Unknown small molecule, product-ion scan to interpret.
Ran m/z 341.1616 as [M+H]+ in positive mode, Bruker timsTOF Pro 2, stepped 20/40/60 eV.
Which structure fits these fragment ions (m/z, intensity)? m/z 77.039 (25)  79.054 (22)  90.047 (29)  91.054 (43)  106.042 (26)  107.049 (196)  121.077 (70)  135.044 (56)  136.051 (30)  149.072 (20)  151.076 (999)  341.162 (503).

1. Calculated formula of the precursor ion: C18H21N4O3+
2. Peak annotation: 151.076 C9H11O2+; 135.044 C8H7O2+; 121.077 C7H9N2+; 107.049 C7H7O+; 91.054 C7H7+
3. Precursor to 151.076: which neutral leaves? C9H10N4O
4. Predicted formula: C18H20N4O3
5. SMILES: COc1ccc(Cc2noc(C3CCn4ccnc4C3)n2)cc1OC
6. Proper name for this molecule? 3-[(3,4-dimethoxyphenyl)methyl]-5-{5H,6H,7H,8H-imidazo[1,2-a]pyridin-7-yl}-1,2,4-oxadiazole
